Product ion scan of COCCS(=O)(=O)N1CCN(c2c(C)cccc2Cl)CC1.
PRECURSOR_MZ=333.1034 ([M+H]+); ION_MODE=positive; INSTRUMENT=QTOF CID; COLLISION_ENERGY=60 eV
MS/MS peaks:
intense (over 30%) | 168.0582 [C9H11ClN+]
moderate (5 to 30%) | 153.0343 152.0269 [C8H7ClN+] 118.0652 [C8H8N+] 117.0579 [C8H7N+]
faint (up to 5%) | 133.0889 [C9H11N+] 132.0812 [C9H10N+] 91.0544 [C7H7+]
